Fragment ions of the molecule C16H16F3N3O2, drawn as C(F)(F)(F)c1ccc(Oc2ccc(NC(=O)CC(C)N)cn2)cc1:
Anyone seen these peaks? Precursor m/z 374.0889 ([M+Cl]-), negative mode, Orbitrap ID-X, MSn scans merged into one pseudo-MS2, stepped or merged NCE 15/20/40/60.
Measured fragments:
{"data": [[108.032,15],[253.058,22],[338.111,100,"C16H15F3N3O2-"]]}
